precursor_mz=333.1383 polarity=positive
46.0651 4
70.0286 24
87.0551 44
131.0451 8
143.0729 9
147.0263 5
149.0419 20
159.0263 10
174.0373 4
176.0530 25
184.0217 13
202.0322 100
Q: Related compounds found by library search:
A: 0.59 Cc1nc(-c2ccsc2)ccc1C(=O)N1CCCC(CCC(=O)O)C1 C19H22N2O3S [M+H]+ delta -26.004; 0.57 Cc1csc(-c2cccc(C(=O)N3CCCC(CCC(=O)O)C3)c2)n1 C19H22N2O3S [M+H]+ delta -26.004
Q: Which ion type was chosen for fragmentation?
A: [M+H]+
Q: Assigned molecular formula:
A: C16H20N4O2S
Q: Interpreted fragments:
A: 202.0322 C11H8NOS+; 176.0530 C10H10NS+; 149.0419 C9H9S+; 87.0551 C3H7N2O+; 70.0286 C3H4NO+
Q: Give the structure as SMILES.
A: CN(C)C(CNC(=O)N1CCNC1=O)c1csc2ccccc12
Q: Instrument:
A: Orbitrap ID-X
Q: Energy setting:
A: 60% (normalized)
